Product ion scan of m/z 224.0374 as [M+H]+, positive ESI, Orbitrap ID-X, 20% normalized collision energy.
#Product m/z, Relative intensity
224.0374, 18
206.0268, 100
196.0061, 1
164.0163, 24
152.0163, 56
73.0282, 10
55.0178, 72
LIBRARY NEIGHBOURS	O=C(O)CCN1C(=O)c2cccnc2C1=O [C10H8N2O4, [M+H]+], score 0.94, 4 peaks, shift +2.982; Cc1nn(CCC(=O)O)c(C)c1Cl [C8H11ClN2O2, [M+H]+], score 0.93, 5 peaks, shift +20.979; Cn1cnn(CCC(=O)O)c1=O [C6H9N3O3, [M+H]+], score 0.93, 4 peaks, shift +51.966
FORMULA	C10H9NO3S
SMILES	O=C(O)CCn1sc2ccccc2c1=O
